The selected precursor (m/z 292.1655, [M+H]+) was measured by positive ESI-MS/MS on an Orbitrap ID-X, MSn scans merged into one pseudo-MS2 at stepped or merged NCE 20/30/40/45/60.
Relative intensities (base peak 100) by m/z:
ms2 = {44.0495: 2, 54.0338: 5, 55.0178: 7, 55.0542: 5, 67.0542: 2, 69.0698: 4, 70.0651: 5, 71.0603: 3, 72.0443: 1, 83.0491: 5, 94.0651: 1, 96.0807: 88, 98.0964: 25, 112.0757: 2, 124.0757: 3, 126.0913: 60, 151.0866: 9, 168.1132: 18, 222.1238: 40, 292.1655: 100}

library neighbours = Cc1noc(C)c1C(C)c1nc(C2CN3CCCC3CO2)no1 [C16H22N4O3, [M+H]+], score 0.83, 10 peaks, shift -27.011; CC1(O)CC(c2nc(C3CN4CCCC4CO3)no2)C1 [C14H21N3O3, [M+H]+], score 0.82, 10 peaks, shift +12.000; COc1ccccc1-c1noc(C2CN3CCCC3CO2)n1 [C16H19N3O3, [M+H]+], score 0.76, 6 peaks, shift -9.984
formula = C15H21N3O3
fragments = 222.1238 C11H16N3O2+, 126.0913 C7H12NO+, 96.0807 C6H10N+
groups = tertiary amine; morpholine; pyrrolidine
smiles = C1CC2COC(c3noc(C4CC45CCOC5)n3)CN2C1
